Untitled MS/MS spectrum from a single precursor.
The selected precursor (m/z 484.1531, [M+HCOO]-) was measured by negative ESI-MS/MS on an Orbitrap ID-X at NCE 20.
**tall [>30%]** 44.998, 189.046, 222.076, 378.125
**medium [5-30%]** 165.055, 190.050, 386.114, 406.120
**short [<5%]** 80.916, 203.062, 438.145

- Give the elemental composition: C23H22FN3O5
- Tentative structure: COc1cc(C(C)=O)ccc1OCC(=O)NCCn1nc(-c2ccc(F)cc2)ccc1=O
